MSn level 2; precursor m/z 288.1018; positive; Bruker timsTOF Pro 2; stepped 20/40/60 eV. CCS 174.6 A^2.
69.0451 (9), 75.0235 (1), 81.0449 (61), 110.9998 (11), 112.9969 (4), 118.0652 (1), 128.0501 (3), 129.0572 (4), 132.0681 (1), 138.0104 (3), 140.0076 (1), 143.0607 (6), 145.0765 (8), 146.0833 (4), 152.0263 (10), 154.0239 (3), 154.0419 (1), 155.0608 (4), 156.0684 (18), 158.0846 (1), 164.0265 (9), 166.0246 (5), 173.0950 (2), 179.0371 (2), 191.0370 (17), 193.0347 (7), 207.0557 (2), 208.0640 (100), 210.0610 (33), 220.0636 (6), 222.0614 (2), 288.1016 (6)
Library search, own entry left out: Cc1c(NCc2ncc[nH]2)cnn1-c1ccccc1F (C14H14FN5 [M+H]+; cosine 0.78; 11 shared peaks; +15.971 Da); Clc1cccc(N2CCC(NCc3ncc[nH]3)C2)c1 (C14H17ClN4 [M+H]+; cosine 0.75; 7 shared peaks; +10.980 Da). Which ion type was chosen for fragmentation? [M+H]+. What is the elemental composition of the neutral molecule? C14H14ClN5. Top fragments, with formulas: 208.0640 C10H11ClN3+, 156.0684 C10H8N2+, 81.0449 C4H5N2+. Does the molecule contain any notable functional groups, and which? benzene ring; imidazole; pyrazole; aryl chloride. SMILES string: Cc1c(NCc2ncc[nH]2)cnn1-c1cccc(Cl)c1.
